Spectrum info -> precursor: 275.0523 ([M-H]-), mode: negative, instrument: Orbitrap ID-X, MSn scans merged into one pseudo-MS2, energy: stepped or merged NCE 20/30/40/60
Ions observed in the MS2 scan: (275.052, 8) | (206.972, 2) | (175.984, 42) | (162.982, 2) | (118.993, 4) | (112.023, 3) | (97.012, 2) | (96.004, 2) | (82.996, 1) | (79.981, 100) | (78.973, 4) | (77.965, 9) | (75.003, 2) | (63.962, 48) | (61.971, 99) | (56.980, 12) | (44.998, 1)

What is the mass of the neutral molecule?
276.0602
Which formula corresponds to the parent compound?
C10H16N2O3S2
Can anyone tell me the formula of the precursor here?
C10H15N2O3S2-
Which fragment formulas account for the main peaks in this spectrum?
175.984 C5H6NO2S2-, 112.023 C5H6NS-, 79.981 H2NO2S-, 78.973 HNO2S-, 77.965 NO2S-, 63.962 O2S-, 61.971 NOS-
2D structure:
C(C)(CC)NC(=O)c1cc(S(N)(=O)=O)c(C)s1
